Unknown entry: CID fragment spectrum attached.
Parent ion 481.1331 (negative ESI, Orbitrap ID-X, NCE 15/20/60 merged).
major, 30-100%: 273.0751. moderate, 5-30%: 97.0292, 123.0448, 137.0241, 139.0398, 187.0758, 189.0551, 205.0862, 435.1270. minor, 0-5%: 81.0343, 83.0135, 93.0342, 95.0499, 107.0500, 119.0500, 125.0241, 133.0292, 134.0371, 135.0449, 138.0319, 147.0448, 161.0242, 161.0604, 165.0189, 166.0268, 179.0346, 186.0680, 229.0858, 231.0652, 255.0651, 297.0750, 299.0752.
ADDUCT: [M+HCOO]-
NEUTRAL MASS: 436.1369
PRECURSOR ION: C22H25O12-
FRAGMENTS: 435.1270 C21H23O10-, 273.0751 C15H13O5-, 189.0551 C11H9O3-, 137.0241 C7H5O3-, 97.0292 C5H5O2-
NEUTRAL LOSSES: CH2O2 (formic acid from the adduct) to 435.1270
FORMULA: C21H24O10
RDBE: 10
CLASS: Flavonoids / Flavonoid glycosides
NP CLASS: Shikimates and Phenylpropanoids; Flavonoids
GROUPS: phenol, alcohol, glycoside, benzene ring
SMILES: OCC1OC(Oc2cc(O)c3c(c2)OC(c2ccc(O)cc2)C(O)C3)C(O)C(O)C1O
